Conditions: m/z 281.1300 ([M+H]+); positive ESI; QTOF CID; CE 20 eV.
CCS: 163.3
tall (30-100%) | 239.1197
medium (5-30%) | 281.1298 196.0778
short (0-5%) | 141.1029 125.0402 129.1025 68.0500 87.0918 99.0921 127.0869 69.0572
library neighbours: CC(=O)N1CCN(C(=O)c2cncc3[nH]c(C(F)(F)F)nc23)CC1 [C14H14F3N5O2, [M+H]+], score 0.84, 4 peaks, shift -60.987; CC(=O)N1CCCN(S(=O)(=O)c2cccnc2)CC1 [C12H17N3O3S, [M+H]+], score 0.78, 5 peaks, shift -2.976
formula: C14H17FN2O3
neutral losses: C2H2O (ketene) to 239.1197
groups: amide, benzene ring, piperazine, aryl fluoride
smiles: CC(=O)N1CCN(C(=O)COc2ccccc2F)CC1
